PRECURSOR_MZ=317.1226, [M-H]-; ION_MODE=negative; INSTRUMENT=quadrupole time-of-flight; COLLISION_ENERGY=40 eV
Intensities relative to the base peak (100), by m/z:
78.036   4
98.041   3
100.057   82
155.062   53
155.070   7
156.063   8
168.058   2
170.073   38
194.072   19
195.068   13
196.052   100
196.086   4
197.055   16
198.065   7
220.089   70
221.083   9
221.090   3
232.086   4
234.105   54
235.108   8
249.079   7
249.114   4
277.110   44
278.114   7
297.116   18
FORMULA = C16H16F2N4O
GROUPS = urea; benzene ring; pyrrolidine; pyrimidine
SMILES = O=C(Nc1cnc(-c2ccccc2)nc1)N1CCCC1C(F)F
NAME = (2S)-2-(difluoromethyl)-N-(2-phenylpyrimidin-5-yl)pyrrolidine-1-carboxamide
